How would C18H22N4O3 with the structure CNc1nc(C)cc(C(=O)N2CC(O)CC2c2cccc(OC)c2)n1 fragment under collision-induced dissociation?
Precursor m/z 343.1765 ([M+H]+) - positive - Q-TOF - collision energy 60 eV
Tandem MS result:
95.061 100
81.046 49
122.072 39
144.058 35
127.055 20
116.063 19
115.055 15
124.088 12
128.062 11
97.077 9
80.051 7
148.075 6
78.035 6
105.045 5
174.091 4
107.048 3
160.076 3
103.055 3
107.061 3
163.100 3
CCS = 179.1
